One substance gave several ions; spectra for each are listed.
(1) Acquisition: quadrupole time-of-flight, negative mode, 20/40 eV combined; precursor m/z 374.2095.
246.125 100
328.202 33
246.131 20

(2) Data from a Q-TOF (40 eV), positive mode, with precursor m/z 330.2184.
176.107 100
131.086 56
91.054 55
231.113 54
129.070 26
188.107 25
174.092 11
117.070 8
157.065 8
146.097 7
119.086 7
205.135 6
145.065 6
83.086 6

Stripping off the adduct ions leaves 329.2113 from 374.2095 as [M+HCOO]-; 329.2111 from 330.2184 as [M+H]+.
formula	C19H27N3O2
fragments	from the [M+HCOO]- precursor, 328.202 C19H26N3O2-; 246.125 C13H16N3O2-
smiles	C=CCC(CC)NC(=O)NCC1CC(=O)N(C)C1c1ccccc1
